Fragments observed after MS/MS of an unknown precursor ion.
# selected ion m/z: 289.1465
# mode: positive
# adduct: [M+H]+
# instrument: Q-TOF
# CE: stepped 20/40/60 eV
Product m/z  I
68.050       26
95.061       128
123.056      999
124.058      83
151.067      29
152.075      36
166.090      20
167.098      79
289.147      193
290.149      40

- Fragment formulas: 167.098 C9H12FN2+, 152.075 C8H9FN2+, 123.056 C6H7N2O+, 95.061 C5H7N2+
- Formula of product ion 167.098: C9H12FN2+
- Which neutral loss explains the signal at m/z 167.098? C6H6N2O
- Formula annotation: C15H17FN4O
- Rings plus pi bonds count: 9
- Putative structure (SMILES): CCc1nc(C(=O)N2CCN(C)c3cc(F)ccc32)c[nH]1
